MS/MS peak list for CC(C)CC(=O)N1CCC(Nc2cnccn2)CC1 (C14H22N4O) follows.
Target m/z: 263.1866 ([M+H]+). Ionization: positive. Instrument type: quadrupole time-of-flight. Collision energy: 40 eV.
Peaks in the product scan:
peak_list <- data.frame(productMz = c(82.066, 84.082, 85.066, 96.057, 134.072, 179.130),
  intensity = c(6, 100, 4, 17, 3, 4),
  annotation = c("C5H8N+", "C5H10N+", "C5H9O+", "C4H6N3+", "C7H8N3+", "C9H15N4+"))
